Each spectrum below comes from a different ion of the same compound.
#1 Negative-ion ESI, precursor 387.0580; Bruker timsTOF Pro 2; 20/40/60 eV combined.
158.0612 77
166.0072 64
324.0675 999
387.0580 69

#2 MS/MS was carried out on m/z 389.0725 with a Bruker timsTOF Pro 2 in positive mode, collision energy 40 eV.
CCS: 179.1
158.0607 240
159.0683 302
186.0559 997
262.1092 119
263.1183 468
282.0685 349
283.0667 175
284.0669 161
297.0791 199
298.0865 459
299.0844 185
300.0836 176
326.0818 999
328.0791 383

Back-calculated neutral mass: 388.0653 from 387.0580 as [M-H]-, 388.0652 from 389.0725 as [M+H]+.
FORMULA	C19H17ClN2O3S
FRAGMENTS	from the [M-H]- precursor, 324.0675 C18H14NO3S-; 166.0072 C8H5ClNO-; 158.0612 C10H8NO-
SMILES	Cc1nc(-c2ccco2)ccc1C(=O)Nc1ccc(Cl)c(CS(C)=O)c1
